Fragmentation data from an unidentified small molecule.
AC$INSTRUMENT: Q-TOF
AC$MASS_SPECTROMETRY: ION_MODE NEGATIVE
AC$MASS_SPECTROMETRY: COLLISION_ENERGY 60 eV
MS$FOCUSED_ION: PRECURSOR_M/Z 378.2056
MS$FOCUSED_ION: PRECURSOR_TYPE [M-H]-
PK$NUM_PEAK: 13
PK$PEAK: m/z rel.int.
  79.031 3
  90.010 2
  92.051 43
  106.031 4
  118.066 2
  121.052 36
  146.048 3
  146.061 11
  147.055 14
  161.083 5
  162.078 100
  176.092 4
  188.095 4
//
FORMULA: C20H25N7O
SMILES: C(=O)(Nc1ccccc1)C(C)N1CCN(c2nc(C)nc3c2cnn3C)CC1
